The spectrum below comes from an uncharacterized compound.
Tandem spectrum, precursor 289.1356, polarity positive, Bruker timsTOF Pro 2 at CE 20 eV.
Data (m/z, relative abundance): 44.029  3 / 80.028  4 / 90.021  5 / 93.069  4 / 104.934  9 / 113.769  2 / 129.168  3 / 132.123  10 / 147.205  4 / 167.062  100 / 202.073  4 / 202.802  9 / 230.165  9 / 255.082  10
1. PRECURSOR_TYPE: [M+H]+
2. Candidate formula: C16H17FN2O2
3. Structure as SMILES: Cc1ccc(OCC(=O)N(C)c2ncccc2F)c(C)c1
